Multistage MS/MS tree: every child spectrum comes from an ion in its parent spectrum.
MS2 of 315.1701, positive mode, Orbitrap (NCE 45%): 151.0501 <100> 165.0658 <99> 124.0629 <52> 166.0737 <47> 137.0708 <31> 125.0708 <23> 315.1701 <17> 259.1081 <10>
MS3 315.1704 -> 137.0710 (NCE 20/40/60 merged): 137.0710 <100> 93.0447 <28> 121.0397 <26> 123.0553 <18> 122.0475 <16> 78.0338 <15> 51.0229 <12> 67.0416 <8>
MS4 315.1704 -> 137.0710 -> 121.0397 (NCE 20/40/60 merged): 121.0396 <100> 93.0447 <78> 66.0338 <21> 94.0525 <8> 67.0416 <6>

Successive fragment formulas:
C18H23N2O3+ -(C11H14O2)-> C7H9N2O+ -(CH4)-> C6H5N2O+
- Precursor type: [M+H]+
- Anyone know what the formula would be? C18H22N2O3
- Best-matching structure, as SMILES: COc1ccc(NC(=O)COc2ccc(C(C)(C)C)cc2)cn1
- Name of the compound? 2-(4-tert-butylphenoxy)-N-(6-methoxypyridin-3-yl)acetamide
